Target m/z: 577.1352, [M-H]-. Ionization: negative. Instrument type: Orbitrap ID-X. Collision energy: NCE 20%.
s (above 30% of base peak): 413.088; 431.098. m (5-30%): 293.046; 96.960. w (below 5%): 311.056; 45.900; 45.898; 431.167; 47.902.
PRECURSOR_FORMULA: C30H25O12-
Detected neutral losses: C9H6O2 (a coumaroyl unit) to 431.098
Anyone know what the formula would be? C30H26O12
Molecule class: Phenylpropanoids and polyketides > Flavonoids
Anyone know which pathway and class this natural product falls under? Shikimates and Phenylpropanoids; Flavonoids
Functional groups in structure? ester, phenol, alcohol, benzene ring
Elucidated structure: O=C(C=Cc1ccc(O)cc1)OC1C(c2c(O)cc(O)c3c(=O)cc(-c4ccc(O)cc4)oc23)OC(CO)C(O)C1O
Substance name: Vitexin 2''-O-p-coumarate
